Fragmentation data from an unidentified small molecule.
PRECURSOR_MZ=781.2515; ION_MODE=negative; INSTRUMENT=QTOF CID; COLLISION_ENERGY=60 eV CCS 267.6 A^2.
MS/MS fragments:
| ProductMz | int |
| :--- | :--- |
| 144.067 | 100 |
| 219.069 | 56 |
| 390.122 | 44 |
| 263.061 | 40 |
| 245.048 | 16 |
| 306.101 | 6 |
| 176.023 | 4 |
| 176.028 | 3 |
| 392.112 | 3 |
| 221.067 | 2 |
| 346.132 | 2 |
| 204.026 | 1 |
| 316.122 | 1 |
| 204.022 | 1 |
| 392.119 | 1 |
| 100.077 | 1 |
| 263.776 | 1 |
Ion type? [2M-H]-. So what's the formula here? C19H22ClN3O4. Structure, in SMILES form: Cc1nn(-c2ccc(Cl)cc2)c(C)c1CC(=O)N1CCOC(CC(=O)O)C1.
